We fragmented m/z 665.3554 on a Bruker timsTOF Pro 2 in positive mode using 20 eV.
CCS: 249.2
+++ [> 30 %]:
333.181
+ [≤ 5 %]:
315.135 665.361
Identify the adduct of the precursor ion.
[2M+H]+
State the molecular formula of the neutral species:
C18H24N2O4
Structure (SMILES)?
CC(C)N1CC(C(=O)NCC(Cc2ccccc2)C(=O)O)CC1=O
Name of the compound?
2-benzyl-3-{[5-oxo-1-(propan-2-yl)pyrrolidin-3-yl]formamido}propanoic acid
